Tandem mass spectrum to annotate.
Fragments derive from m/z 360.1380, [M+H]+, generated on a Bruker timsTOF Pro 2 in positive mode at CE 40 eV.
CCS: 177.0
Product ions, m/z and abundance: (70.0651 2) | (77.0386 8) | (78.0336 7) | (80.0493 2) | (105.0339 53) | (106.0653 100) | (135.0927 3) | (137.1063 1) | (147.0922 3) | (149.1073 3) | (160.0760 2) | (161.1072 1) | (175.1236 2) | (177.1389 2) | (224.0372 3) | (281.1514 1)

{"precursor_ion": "C18H22N3O3S+", "formula": "C18H21N3O3S", "smiles": "c1ccc(C(C)N(C)S(=O)(=O)C2CN(C(=O)c3ccccc3)C2)nc1"}
